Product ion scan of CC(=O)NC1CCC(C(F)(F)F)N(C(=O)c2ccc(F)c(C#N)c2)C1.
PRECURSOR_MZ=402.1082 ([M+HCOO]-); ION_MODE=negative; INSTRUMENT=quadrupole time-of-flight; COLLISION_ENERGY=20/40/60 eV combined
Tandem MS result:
mz	Relative intensity
100.0184	0.02
120.0251	0.08
227.0630	0.10
237.0473	0.05
254.0738	0.10
257.0537	0.04
274.0798	0.04
286.0997	0.10
296.0847	0.04
316.0897	0.07
336.0964	0.90
356.1026	1.00
CCS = 181.6
